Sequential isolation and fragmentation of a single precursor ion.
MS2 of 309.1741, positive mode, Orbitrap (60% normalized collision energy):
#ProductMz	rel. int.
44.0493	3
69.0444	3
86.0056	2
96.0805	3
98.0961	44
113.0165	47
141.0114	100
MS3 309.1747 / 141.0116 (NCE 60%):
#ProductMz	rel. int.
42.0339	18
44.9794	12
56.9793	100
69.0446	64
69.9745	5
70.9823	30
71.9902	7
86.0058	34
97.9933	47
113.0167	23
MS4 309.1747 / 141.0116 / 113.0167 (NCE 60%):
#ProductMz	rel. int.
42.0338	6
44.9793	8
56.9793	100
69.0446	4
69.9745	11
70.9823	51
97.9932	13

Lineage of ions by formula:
C15H25N4OS+, minus C10H20N2 gives C5H5N2OS+, minus CO gives C4H5N2S+
Precursor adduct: [M+H]+. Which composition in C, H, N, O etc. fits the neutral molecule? C15H24N4OS. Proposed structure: CNc1ncc(C(=O)N2CCCC(N3CCCC3)CC2)s1.
